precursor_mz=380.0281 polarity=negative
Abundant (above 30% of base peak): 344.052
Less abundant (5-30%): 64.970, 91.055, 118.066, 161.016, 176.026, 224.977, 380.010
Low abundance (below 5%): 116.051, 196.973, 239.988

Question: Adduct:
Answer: [M+Cl]-
Question: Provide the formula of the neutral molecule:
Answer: C18H16ClNO2S
Question: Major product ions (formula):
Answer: 344.052 C18H15ClNO2S-; 224.977 C10H6ClO2S-; 161.016 C10H6Cl-; 118.066 C8H8N-; 91.055 C7H7-
Question: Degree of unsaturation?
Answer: 11
Question: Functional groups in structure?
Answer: sulfonamide; benzene ring; aryl chloride
Question: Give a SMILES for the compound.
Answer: O=S(=O)(NCCc1ccccc1)c1ccc(Cl)c2ccccc12
Question: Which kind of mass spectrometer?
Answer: Orbitrap ID-X, MSn scans merged into one pseudo-MS2
Question: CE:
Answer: merged NCE 20/30/40/60
